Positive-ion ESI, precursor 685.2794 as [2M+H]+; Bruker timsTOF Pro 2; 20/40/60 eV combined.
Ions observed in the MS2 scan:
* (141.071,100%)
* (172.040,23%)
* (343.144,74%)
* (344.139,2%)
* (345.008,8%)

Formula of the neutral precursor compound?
C22H18N2O2
Report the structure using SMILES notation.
c1cc(C(=O)N(C)Cc2cccc3ccccc23)ccc1-c1cnco1
